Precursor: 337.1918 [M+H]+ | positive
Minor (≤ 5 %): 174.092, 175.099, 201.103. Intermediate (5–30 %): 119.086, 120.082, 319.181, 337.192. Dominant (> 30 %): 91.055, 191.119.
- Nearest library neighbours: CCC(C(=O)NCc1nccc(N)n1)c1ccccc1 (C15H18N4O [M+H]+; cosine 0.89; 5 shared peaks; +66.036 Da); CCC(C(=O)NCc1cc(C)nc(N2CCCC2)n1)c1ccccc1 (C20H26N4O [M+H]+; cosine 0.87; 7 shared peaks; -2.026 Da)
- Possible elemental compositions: C21H24N2O2 (+2.2 ppm), C13H25F5N2O2 (+2.7 ppm), C11H25FN8OS (-3.2 ppm), C16H25ClN6 (+4.8 ppm); 32 CHNOPSFCl formulas within 10 ppm
- What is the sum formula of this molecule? C21H24N2O2
- Structural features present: amide, lactam, benzene ring
- Deduced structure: CCC(C(=O)NC1CCN(Cc2ccccc2)C1=O)c1ccccc1
- Instrument: Bruker timsTOF Pro 2
- CE: stepped 20/40/60 eV
- CCS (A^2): 185.7
